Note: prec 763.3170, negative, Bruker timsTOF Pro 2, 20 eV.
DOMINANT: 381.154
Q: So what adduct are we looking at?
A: [2M-H]-
Q: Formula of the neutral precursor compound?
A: C18H21F3N4O2
Q: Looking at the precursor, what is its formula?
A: C36H41F6N8O4-
Q: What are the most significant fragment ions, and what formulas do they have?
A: 381.154 C18H20F3N4O2-
